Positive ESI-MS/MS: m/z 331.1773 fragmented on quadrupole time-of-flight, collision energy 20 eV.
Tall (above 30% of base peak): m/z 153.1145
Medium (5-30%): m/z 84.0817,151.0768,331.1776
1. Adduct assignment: [M+H]+
2. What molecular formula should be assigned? C17H22N4O3
3. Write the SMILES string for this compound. COc1cccc(OC)c1CC(=O)N1CCCCC1c1nc[nH]n1
